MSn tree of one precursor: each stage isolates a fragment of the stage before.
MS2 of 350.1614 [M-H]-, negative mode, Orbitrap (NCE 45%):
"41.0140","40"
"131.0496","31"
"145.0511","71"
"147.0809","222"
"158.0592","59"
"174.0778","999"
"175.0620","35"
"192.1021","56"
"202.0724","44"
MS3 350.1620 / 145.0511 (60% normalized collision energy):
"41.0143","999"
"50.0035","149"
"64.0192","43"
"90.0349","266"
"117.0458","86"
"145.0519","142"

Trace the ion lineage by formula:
C19H20N5O2-, minus C12H15NO2 gives C7H5N4-
formula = C19H21N5O2
smiles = CC(O)(CCc1ccccc1)C(=O)NCc1nc(-c2ccccn2)n[nH]1
